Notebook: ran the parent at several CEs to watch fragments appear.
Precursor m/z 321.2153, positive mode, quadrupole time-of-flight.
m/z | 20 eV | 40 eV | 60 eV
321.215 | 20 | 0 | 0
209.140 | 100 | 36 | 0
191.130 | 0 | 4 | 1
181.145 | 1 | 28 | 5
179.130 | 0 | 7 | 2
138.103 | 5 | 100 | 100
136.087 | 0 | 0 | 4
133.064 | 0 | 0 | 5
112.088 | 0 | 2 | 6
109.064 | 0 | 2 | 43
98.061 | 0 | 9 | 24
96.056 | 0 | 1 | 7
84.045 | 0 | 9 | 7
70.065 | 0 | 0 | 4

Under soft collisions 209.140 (C10H17N4O+) leads; under hard collisions 138.103 (C7H12N3+) leads.
Anyone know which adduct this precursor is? [M+H]+. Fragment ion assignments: 209.140 C10H17N4O+, 181.145 C9H17N4+, 138.103 C7H12N3+, 98.061 C5H8NO+. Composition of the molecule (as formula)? C14H24N8O. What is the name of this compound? 4-[(1-propyl-1H-1,2,3,4-tetrazol-5-yl)methyl]-2-(3-propyl-1H-1,2,4-triazol-5-yl)morpholine. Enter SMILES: CCCc1n[nH]c(C2CN(Cc3nnnn3CCC)CCO2)n1.
